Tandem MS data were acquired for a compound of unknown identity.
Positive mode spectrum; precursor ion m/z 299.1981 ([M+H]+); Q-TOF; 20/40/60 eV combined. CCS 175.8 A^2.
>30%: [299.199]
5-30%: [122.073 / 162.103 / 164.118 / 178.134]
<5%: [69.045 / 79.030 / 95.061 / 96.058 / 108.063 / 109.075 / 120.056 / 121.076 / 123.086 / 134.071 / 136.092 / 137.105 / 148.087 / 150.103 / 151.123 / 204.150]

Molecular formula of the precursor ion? C16H23N6+. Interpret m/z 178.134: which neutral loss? C6H7N3. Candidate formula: C16H22N6. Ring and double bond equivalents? 9. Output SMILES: CC(C)c1nccc(N2CCN(c3cnccn3)C(C)C2)n1.
